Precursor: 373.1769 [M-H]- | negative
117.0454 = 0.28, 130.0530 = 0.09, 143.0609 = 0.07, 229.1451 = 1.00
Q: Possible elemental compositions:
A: C15H29F3N2O3S (-2.5 ppm), C14H32Cl2N4O3 (-2.6 ppm), C21H22N6O (-3.6 ppm), C13H23FN8O4 (+4.1 ppm); 39 CHNOPSFCl formulas within 5 ppm
Q: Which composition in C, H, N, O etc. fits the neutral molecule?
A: C21H22N6O
Q: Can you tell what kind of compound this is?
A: Benzene and substituted derivatives / N-phenylureas
Q: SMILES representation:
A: CN1CCC(NC(=O)Nc2ccc(C#N)cc2)CC1c1nc2ccccc2[nH]1
Q: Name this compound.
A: Glasdegib
Q: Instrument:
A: Orbitrap ID-X
Q: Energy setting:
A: NCE 60
